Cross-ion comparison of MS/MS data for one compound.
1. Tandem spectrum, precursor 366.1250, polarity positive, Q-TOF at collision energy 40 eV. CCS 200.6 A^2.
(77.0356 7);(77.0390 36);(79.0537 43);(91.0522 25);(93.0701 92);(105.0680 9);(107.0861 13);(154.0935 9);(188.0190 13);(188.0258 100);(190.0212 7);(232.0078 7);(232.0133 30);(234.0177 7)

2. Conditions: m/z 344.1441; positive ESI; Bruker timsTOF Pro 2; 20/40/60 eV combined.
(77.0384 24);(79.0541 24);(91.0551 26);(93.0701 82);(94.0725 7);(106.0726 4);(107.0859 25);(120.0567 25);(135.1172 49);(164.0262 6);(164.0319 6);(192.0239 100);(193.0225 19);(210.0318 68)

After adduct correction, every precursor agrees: 343.1358 from 366.1250 as [M+Na]+, 343.1368 from 344.1441 as [M+H]+.
{"formula": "C18H21N3O2S", "fragments": "from the [M+H]+ precursor, 192.0239 C8H6N3OS+, 135.1172 C10H15+, 107.0859 C8H11+, 93.0701 C7H9+, 91.0551 C7H7+", "smiles": "Cn1cc(-c2nc(C(=O)OCC3=CCC4CC3C4(C)C)cs2)cn1"}
